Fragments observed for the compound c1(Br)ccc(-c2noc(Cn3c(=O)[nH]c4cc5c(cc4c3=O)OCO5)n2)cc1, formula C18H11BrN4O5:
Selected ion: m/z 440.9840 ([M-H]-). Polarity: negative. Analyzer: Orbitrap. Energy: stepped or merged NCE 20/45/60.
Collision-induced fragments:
41.9981 | 33 = CNO-
118.0292 | 29
161.0347 | 22 = C8H5N2O2-
176.0223 | 18 = C8H4N2O3-
177.0308 | 9 = C8H5N2O3-
189.0303 | 100 = C9H5N2O3-
205.0254 | 42 = C9H5N2O4-
217.0256 | 95 = C10H5N2O4-
440.9833 | 93 = C18H10BrN4O5-
